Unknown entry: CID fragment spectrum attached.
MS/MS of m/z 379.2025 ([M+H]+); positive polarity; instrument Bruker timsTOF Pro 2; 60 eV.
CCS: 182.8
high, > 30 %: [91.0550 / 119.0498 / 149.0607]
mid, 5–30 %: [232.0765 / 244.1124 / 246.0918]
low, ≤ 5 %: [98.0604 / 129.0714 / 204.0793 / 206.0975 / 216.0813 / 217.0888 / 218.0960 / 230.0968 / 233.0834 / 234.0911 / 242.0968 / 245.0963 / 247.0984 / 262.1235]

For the [M+H]+ case the neutral comes to 379.2025 - 1.0073 = 378.1952 Da.
formula_candidates=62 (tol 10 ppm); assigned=C23H26N2O3; error=+2.3 ppm; rdbe=12
How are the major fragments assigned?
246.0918 C17H12NO+, loss of C6H15NO2
244.1124 C18H14N+, loss of C5H13NO3
233.0834 C16H11NO+, loss of C7H16NO2
232.0765 C16H10NO+, loss of C7H17NO2
217.0888 C16H11N+, loss of C7H16NO3
216.0813 C16H10N+, loss of C7H17NO3
149.0607 C9H9O2+, loss of C14H18N2O
119.0498 C8H7O+, loss of C15H20N2O2
91.0550 C7H7+, loss of C16H20N2O3; benzyl/tropylium
Substructure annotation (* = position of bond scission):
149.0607 *C(=O)c1ccccc1COC
119.0498 *c1ccccc1COC
91.0550 *Cc1ccccc1*
Conclusion: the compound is C1(CCN2CCCC2=O)CN(C(=O)c2ccccc2COC)c2ccccc21, formula C23H26N2O3.
